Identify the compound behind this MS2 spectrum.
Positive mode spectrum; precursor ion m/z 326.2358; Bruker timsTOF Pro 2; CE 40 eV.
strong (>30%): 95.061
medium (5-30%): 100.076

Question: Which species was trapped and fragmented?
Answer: [M+H]+
Question: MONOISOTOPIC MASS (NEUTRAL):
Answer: 325.2278
Question: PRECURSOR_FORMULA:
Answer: C16H29FN5O+
Question: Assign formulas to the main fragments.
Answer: 100.076 C5H10NO+, 95.061 C5H7N2+
Question: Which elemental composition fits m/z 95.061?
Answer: C5H7N2+
Question: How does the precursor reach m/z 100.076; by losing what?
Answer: C11H19FN4
Question: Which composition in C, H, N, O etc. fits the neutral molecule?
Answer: C16H28FN5O
Question: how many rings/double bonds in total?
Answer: 5
Question: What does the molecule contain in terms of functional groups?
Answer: tertiary amine; urea; pyrrolidine; pyrazole
Question: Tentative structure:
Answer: CC(C)N(C)C(=O)N(C)CC1CC(F)CN1Cc1ccnn1C
